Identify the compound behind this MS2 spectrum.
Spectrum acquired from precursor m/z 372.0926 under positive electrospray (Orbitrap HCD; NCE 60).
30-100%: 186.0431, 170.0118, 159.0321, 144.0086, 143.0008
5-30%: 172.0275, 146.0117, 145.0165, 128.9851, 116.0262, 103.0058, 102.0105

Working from [M+H]+: M = 372.0926 - 1.0073 = 371.0853 Da.
A 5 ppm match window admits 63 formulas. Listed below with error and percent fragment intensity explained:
C11H13F4N5O5 +0.1 ppm, 100%
C11H14ClN9O4 -1.1 ppm, 100%
C16H16ClF2N3O3 +1.3 ppm, 100%
C16H21NO5S2 -2.1 ppm, 100%
Same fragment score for C16H16ClF2N3O3 and C11H13F4N5O5; reported formula C16H16ClF2N3O3 (error +1.3 ppm, RDBE 9).
My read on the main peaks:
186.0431 C7H9ClN3O+, loss of C9H8F2O2
172.0275 C6H7ClN3O+, loss of C10H10F2O2
170.0118 C6H5ClN3O+, loss of C10H12F2O2
145.0165 C5H6ClN2O+, loss of C11H11F2NO2
143.0008 C5H4ClN2O+, loss of C11H13F2NO2
Cleavage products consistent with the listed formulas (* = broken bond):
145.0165 *c1nc(OC)ncc1Cl
143.0008 *c1nc(OC)ncc1Cl
Candidate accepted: COc1ncc(Cl)c(N2CCOC(c3ccc(OC(F)F)cc3)C2)n1, C16H16ClF2N3O3.
